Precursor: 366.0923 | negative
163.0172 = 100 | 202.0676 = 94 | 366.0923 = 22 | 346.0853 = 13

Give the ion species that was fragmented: [M-H]-. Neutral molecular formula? C17H14BF4NO3. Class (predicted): Trifluoromethylbenzenes. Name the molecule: Acoziborole. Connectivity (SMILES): CC1(C)OB(O)c2cc(NC(=O)c3ccc(F)cc3C(F)(F)F)ccc21. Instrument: Orbitrap ID-X. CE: 30% (normalized).
